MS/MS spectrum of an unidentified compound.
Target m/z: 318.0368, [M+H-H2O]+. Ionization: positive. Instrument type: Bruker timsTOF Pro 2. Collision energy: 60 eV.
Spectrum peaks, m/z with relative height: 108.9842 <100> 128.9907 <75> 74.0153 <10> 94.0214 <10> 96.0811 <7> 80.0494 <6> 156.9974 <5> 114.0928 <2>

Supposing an [M+H-H2O]+ ion, M works out to 318.0368 + 17.0033 = 335.0401 Da.
95 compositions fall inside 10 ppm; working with C13H15ClFNO4S (+2.0 ppm; RDBE 6).
Observed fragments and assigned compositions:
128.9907 C6H3ClF+, loss of C7H11NO3S
108.9842 C6H2Cl+, loss of C7H12FNO3S
96.0811 C6H10N+, loss of C7H4ClFO3S
94.0214 C6H3F+, loss of C7H11ClNO3S
80.0494 C5H6N+, loss of C8H8ClFO3S
74.0153 C6H2+, loss of C7H12ClFNO3S
Proposed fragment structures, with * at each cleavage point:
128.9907 *c1cccc(Cl)c1F
108.9842 *c1cccc(Cl)c1*
96.0811 *CCC1CCCN1*
94.0214 *c1cccc(*)c1F
Note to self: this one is C(CC(=O)O)C1CCCN1S(=O)(=O)c1cccc(Cl)c1F, C13H15ClFNO4S.
